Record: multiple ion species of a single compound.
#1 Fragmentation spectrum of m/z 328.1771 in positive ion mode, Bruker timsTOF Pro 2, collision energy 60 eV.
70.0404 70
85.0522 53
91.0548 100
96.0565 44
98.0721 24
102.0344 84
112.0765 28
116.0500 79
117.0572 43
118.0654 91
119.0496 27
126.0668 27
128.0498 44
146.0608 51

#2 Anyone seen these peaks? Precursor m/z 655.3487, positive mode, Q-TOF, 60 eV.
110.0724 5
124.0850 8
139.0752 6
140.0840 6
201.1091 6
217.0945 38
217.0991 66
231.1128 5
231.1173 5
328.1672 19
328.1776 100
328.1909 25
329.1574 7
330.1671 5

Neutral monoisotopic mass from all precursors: 327.1698 from 328.1771 as [M+H]+, 327.1707 from 655.3487 as [2M+H]+.
Formula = C17H21N5O2
Fragments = from the [M+H]+ precursor, 118.0654 C8H8N+; 116.0500 C8H6N+; 102.0344 C7H4N+; 91.0548 C7H7+; 70.0404 C2H4N3+
Smiles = CCn1cnnc1C1CN(CCOc2cccc(C#N)c2)CCO1
Name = 3-{2-[2-(4-ethyl-4H-1,2,4-triazol-3-yl)morpholin-4-yl]ethoxy}benzonitrile
